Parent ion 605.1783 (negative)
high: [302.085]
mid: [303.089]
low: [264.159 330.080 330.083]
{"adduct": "[2M-H]-", "neutral_mass": "303.0929", "formula": "C16H17NO3S", "fragments": "302.085 C16H16NO3S-", "instrument": "Bruker timsTOF Pro 2", "collision_energy": "20 eV", "ccs": "234.4"}
